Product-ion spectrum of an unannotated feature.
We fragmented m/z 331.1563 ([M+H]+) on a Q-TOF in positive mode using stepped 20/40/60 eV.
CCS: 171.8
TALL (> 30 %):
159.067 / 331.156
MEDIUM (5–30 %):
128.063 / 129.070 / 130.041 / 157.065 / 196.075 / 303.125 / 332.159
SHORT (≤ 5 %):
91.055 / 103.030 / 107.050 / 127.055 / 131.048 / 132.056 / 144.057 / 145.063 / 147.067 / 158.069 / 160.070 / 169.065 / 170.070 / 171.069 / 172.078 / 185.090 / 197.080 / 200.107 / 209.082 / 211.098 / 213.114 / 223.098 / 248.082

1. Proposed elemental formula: C20H18N4O
2. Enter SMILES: C1=CC2(CCCN(c3ccc4nccnc4n3)C2)Oc2ccccc21
3. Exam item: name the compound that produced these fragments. 1'-{pyrido[2,3-b]pyrazin-6-yl}spiro[chromene-2,3'-piperidine]
